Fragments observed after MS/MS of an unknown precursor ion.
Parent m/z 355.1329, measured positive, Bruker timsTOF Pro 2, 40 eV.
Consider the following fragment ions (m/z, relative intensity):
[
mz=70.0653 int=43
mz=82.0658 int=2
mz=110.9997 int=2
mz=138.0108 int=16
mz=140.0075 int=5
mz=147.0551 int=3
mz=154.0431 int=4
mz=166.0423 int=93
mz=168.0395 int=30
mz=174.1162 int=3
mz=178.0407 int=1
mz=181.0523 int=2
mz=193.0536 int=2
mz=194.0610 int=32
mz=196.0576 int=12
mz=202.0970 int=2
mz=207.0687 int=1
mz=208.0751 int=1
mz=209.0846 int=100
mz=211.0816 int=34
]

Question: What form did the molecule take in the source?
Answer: [M+H]+
Question: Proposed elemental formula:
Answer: C19H19ClN4O
Question: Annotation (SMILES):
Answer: O=c1[nH]c(CN2CCN(c3cccc(Cl)c3)CC2)nc2ccccc12
Question: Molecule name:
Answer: 2-{[4-(3-chlorophenyl)piperazin-1-yl]methyl}-3,4-dihydroquinazolin-4-one
